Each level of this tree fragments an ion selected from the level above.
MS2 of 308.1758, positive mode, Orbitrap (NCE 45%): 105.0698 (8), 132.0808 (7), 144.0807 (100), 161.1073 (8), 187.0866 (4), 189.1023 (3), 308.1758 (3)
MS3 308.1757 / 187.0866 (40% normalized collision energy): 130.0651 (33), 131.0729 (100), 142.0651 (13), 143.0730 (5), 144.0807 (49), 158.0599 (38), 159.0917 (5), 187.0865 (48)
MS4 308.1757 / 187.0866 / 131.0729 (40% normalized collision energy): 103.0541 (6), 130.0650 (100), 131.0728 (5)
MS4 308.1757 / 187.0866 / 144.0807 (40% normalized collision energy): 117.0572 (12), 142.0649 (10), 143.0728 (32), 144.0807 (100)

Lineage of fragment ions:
C19H22N3O+, minus C8H11N gives C11H11N2O+, minus C2H2NO gives C9H9N+
C19H22N3O+, minus C8H11N gives C11H11N2O+, minus CHNO gives C10H10N+
ADDUCT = [M+H]+
FORMULA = C19H21N3O
SMILES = C12CCN(C(=O)NC(C)c3ccccc3)C1c1cccnc1C2
